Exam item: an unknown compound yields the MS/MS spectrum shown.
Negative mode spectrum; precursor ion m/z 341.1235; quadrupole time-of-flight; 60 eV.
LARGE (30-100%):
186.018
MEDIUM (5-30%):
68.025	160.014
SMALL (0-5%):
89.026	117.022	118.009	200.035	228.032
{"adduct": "[M-H]-", "formula": "C15H17F3N4O2", "smiles": "CC(C)Oc1ccc(CNC(=O)Cn2cncn2)c(C(F)(F)F)c1"}
